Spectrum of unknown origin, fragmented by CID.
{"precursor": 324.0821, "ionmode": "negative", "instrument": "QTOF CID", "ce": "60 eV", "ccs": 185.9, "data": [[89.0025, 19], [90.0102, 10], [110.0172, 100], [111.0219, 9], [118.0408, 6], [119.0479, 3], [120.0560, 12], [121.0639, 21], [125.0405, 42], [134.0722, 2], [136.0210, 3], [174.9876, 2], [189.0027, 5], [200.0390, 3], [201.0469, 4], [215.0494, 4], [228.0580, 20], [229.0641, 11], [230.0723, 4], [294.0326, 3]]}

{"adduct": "[M-H]-", "formula": "C14H16FN3O3S", "smiles": "c1(OC)cc(S(=O)(=O)Nc2ccc(N(C)C)nc2)ccc1F"}
